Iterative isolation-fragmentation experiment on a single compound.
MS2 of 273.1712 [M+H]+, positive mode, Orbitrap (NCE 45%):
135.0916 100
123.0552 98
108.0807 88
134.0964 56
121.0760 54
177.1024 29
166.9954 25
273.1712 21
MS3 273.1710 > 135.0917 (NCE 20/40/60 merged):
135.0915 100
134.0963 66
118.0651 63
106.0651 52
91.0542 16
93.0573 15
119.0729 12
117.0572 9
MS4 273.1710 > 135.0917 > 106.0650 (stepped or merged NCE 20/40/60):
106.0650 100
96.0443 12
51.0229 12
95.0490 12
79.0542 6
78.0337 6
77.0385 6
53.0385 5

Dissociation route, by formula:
C15H21N4O+ -(C7H10N2O)-> C8H11N2+ -(CH3N)-> C7H8N+
formula	C15H20N4O
smiles	CCc1cnccc1C(C)NC(=O)c1cc(C)nn1C
name	N-[1-(3-ethylpyridin-4-yl)ethyl]-1,3-dimethyl-1H-pyrazole-5-carboxamide
